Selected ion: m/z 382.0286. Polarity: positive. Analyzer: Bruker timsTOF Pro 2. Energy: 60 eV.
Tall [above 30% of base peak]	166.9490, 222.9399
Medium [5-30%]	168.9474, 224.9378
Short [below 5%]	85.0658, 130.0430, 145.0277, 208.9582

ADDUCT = [M+H]+
FORMULA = C16H16BrNO5
SMILES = O=C(O)CN(C(=O)c1cc2cc(Br)ccc2o1)C1CCOCC1
